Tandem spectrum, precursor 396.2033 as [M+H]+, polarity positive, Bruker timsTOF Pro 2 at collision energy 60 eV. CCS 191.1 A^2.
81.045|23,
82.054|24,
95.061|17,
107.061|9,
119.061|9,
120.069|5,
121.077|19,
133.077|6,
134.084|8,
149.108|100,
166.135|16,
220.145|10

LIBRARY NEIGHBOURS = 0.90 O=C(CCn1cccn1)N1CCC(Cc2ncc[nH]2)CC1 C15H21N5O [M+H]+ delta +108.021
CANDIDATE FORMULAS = C21H25N5O3 (+0.7 ppm), C13H29N7O5S (+2.4 ppm), C16H34ClN5S2 (+4.1 ppm), C18H31F2NO4S (+4.6 ppm); 62 CHNOPSFCl formulas within 10 ppm
FORMULA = C21H25N5O3
FRAGMENTS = 149.108 C9H13N2+; 121.077 C7H9N2+; 95.061 C5H7N2+; 82.054 C4H6N2+; 81.045 C4H5N2+
SMILES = COc1ccc(-c2noc(CCC(=O)N3CCC(Cc4ncc[nH]4)CC3)n2)cc1
